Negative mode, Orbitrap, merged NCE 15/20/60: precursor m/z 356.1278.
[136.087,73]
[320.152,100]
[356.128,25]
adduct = [M+Cl]-
formula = C18H19N5O
neutral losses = ClH (hydrogen chloride) to 320.152
smiles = Cc1nc(C2CCN(C(=O)c3ccc4ncccc4c3)CC2)n[nH]1
name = 6-[4-(5-METHYL-4H-1,2,4-TRIAZOL-3-YL)PIPERIDINE-1-CARBONYL]QUINOLINE
